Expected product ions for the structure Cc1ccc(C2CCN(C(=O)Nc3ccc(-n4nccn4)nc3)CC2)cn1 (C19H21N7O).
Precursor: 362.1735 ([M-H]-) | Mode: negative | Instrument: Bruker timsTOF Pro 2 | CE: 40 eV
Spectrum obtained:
m/z,Height,annotation
90.023,0.04,C5H2N2-
107.025,0.08,
118.017,0.18,
159.032,0.16,
160.063,0.20,C7H6N5-
186.042,1.00,C8H4N5O-
362.176,0.32,C19H20N7O-
